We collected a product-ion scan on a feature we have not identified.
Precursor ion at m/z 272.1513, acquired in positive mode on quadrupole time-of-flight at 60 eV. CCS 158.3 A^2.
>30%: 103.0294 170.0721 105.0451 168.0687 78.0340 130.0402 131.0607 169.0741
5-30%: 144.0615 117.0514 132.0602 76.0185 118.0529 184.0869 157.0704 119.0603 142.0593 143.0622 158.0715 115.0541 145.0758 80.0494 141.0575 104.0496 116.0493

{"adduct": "[M+H]+", "formula": "C14H17N5O", "smiles": "N#Cc1ncccc1N1CCCC(N2CCNC2=O)C1", "name": "3-[3-(2-oxoimidazolidin-1-yl)piperidin-1-yl]pyridine-2-carbonitrile"}
